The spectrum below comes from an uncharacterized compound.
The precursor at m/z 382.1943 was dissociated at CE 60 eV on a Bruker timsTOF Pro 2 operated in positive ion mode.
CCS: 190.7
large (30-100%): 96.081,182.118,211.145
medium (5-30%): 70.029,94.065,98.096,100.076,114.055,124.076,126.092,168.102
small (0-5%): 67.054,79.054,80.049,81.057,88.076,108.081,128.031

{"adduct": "[M+H]+", "neutral_mass": "381.1864", "precursor_ion": "C19H26F2N3O3+", "fragments": "211.145 C11H19N2O2+; 168.102 C9H14NO2+; 96.081 C6H10N+", "diagnostic_ions": "100.076 = methylene-morpholinium", "formula": "C19H25F2N3O3", "rdbe": "8", "groups": "amide, tertiary amine, benzene ring, piperidine, morpholine, aryl fluoride", "smiles": "O=C(CCN1CCCC(C(=O)N2CCOCC2)C1)Nc1ccc(F)c(F)c1"}
